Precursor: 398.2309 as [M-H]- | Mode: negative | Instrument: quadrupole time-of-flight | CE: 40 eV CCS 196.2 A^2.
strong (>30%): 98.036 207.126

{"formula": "C20H29N7O2", "smiles": "CN(C)c1ccc(CCNC(=O)N2CCC(C3CC3)C2c2n[nH]c(=O)n2C)cn1"}
